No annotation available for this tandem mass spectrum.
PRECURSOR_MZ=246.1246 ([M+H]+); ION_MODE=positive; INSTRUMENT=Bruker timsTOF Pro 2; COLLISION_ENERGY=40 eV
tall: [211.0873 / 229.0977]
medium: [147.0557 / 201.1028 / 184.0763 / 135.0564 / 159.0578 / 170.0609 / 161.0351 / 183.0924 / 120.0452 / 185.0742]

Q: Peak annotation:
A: 229.0977 C13H13N2O2+; 211.0873 C13H11N2O+; 201.1028 C12H13N2O+; 184.0763 C12H10NO+; 147.0557 C8H7N2O+
Q: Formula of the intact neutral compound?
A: C13H15N3O2
Q: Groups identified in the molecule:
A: amide, aniline nitrogen, benzene ring, pyrrolidine
Q: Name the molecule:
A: (3S,4S)-1-(1,3-benzoxazol-2-yl)-4-methylpyrrolidine-3-carboxamide
Q: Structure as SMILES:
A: CC1CN(c2nc3ccccc3o2)CC1C(N)=O
